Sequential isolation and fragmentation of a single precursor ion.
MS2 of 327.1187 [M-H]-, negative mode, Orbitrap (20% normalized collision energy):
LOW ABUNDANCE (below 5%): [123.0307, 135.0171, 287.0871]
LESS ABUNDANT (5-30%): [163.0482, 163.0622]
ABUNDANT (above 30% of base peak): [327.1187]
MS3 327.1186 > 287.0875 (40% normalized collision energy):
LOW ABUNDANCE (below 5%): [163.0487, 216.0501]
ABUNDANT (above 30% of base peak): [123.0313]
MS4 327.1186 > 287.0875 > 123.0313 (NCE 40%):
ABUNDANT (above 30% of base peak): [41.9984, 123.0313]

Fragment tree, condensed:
C13H14F3N6O- -(C3H4)-> C10H10F3N6O- -(C6H7F3N2)-> C4H3N4O-
- What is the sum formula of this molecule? C13H15F3N6O
- Tentative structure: CCn1cc(C(=O)Nc2nnc(C)n2C2CC2)c(C(F)(F)F)n1
